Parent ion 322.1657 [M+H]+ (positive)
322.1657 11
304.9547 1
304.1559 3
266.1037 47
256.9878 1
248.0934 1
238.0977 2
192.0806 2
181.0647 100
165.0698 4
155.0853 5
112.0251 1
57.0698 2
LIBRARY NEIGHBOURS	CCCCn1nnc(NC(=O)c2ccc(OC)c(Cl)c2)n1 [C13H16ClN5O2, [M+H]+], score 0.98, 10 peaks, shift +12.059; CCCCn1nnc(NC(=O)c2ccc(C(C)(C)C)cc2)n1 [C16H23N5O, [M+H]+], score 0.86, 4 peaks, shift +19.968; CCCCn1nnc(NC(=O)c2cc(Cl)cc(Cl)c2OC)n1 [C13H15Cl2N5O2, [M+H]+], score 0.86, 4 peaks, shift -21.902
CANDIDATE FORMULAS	C18H27NS2 (-0.2 ppm), C14H24FNO6 (-1.1 ppm), C18H19N5O (-1.7 ppm), C10H21ClFN9 (-2.6 ppm), C15H28FNOS2 (-3.8 ppm); 11 CHNOPSFCl formulas within 5 ppm
FORMULA	C18H19N5O
SMILES	CCCCn1nnc(NC(=O)c2ccc(-c3ccccc3)cc2)n1
INSTRUMENT	Orbitrap ID-X
COLLISION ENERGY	30% (normalized)
